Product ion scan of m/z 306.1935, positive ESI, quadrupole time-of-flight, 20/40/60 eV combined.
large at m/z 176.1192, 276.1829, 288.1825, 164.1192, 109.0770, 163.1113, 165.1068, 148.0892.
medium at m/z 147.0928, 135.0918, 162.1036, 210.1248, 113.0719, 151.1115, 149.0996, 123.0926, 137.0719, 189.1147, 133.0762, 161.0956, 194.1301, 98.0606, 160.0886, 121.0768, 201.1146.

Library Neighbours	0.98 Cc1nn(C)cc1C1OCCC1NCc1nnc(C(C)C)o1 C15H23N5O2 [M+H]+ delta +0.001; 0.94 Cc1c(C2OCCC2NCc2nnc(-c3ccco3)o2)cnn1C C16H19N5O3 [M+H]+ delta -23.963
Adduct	[M+H]+
Neutral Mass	305.1852
Candidate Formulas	C12H24FN5O3 (-0.3 ppm), C15H23N5O2 (+3.4 ppm), C10H21F2N9 (-8.4 ppm); 12 CHNOPSFCl formulas within 10 ppm
Formula	C15H23N5O2
Fragments	288.1825 C15H22N5O+, 276.1829 C14H22N5O+, 176.1192 C10H14N3+, 164.1192 C9H14N3+, 148.0892 C8H10N3+, 147.0928 C9H11N2+, 135.0918 C8H11N2+, 109.0770 C6H9N2+
Smiles	Cc1c(C2OCCC2NCc2nnc(C(C)C)o2)cnn1C
